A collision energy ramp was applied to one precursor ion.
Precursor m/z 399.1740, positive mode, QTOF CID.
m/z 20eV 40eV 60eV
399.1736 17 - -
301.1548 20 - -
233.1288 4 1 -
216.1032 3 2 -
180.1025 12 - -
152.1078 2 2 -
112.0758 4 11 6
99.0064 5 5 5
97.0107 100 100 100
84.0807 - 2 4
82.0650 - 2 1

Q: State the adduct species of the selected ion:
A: [M+H]+
Q: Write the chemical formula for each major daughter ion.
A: 301.1548 C17H21N2O3+, 180.1025 C10H14NO2+, 112.0758 C6H10NO+, 97.0107 C5H5S+
Q: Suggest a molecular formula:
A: C22H26N2O3S
Q: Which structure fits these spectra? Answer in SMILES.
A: COc1ccc(N(Cc2cccs2)C(=O)C2CCN(C(=O)C3CC3)CC2)cc1
